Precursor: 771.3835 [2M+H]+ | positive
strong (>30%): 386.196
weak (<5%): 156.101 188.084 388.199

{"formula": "C22H27NO5", "smiles": "CCOC(=O)C1CCN(C(=O)COc2ccc3oc4c(c3c2)CCCC4)CC1", "instrument": "Bruker timsTOF Pro 2", "collision_energy": "40 eV", "ccs": "279.1"}
